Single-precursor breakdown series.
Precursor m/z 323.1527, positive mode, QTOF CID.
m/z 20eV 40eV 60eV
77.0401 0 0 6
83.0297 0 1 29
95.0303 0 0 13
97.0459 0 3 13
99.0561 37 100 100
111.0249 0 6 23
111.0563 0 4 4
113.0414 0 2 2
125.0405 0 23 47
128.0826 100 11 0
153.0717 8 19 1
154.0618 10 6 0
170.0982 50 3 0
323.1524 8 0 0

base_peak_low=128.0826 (C5H10N3O+); base_peak_high=99.0561 (C4H7N2O+)
Which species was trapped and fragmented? [M+H]+. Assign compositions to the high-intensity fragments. 170.0982 C9H13FNO+; 153.0717 C9H10FO+; 128.0826 C5H10N3O+; 125.0405 C7H6FO+; 111.0249 C6H4FO+; 99.0561 C4H7N2O+; 97.0459 C6H6F+; 95.0303 C6H4F+. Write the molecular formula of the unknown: C15H19FN4O3. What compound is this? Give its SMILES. Cc1noc(CCNC(=O)NC(C)COc2ccccc2F)n1.
